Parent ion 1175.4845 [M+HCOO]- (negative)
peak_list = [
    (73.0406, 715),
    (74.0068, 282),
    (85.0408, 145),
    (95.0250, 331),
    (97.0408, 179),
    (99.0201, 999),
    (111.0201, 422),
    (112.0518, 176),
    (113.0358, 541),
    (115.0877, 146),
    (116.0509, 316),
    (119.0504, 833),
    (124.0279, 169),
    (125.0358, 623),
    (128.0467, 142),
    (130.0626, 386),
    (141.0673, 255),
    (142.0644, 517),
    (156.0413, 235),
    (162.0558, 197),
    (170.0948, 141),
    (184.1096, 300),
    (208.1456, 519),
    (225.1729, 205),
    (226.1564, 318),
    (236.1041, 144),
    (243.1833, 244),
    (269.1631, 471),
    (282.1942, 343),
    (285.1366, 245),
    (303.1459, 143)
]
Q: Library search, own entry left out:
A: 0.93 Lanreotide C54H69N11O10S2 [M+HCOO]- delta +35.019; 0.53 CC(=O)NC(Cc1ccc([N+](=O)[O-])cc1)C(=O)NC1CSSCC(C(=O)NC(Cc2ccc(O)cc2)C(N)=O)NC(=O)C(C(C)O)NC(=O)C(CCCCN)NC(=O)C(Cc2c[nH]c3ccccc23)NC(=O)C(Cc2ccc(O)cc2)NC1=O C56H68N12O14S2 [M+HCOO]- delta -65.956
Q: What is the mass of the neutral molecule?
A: 1130.4830
Q: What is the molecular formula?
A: C57H70N12O9S2
Q: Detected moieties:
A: amide; lactam; phenol; primary amine; benzene ring; indole
Q: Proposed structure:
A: CC(C)C1NC(=O)C(CCCCN)NC(=O)C(Cc2c[nH]c3ccccc23)NC(=O)C(Cc2ccc(O)cc2)NC(=O)C(NC(=O)C(N)Cc2ccccc2)CSSCC(C(=O)NC(Cc2c[nH]c3ccccc23)C(N)=O)NC1=O
Q: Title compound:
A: Vapreotide
Q: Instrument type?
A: Orbitrap ID-X
Q: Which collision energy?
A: NCE 60%
